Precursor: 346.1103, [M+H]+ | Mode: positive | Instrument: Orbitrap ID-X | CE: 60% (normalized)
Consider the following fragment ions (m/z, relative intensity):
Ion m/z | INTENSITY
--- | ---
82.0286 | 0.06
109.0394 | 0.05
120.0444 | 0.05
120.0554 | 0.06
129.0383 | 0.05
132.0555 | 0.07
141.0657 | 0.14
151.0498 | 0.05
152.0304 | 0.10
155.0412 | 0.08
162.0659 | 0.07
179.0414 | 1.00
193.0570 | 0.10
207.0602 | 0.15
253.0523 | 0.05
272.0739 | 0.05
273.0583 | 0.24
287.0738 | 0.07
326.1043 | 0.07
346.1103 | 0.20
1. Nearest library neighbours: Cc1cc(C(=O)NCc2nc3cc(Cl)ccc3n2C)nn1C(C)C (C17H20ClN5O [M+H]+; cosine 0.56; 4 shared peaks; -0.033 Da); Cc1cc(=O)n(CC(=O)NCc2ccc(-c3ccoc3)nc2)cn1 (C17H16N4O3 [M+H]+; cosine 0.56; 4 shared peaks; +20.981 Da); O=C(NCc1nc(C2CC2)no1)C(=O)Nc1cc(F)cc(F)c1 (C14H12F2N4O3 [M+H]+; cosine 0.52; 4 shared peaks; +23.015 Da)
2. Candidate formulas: C19H12FN5O (+1.3 ppm), C16H13F2N5O2 (-2.1 ppm), C11H19N7O2S2 (-3.3 ppm), C11H25ClN3O3PS (-3.6 ppm), C15H20FNO5S (-4.6 ppm); 39 CHNOPSFCl formulas within 5 ppm
3. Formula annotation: C16H13F2N5O2
4. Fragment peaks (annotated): 326.1043 C16H13FN5O2+, 272.0739 C13H8F2N5+, 141.0657 C6H9N2O2+, 129.0383 C6H5F2N+, 109.0394 C5H5N2O+
5. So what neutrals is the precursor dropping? FH (hydrogen fluoride) to 326.1043
6. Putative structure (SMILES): COC(=O)c1cnn(-c2cc(Nc3c(F)cccc3F)ncn2)c1C
7. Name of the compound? methyl 1-[6-(2,6-difluoroanilino)-4-pyrimidinyl]-5-methyl-1H-pyrazole-4-carboxylate
